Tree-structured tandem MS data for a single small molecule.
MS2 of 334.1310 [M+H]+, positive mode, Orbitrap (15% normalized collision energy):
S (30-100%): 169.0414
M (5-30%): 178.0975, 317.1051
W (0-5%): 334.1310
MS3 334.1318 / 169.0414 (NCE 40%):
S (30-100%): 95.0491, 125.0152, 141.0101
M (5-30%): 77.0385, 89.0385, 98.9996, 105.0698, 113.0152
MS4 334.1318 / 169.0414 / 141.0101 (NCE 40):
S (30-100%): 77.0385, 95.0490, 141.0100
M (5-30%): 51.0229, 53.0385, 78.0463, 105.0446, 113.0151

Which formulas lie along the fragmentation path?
C17H21ClN3O2+, minus C8H11N3O gives C9H10ClO+, minus C2H4 gives C7H6ClO+
1. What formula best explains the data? C17H20ClN3O2
2. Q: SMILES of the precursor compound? c1(CNC(=O)c2cc(C3CC3)n(C)n2)ccc(Cl)cc1OCC
3. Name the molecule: N-[(4-chloro-2-ethoxyphenyl)methyl]-5-cyclopropyl-1-methyl-1H-pyrazole-3-carboxamide
